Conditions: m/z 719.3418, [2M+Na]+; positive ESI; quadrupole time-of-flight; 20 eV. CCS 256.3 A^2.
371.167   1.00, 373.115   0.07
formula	C18H22F2N4O
